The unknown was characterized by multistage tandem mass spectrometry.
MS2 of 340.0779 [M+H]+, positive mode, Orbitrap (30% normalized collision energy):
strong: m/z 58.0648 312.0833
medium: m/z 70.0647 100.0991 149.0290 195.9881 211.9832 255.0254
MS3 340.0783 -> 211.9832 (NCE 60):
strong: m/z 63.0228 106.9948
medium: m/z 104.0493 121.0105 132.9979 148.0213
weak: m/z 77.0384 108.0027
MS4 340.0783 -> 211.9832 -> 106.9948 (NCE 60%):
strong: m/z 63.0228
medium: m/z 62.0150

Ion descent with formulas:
C14H18N3O3S2+ -(C6H12N2O)-> C8H6NO2S2+
Formula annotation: C14H17N3O3S2. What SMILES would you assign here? CCC1C(=O)NCCN1S(=O)(=O)c1ccc2nc(C)sc2c1.
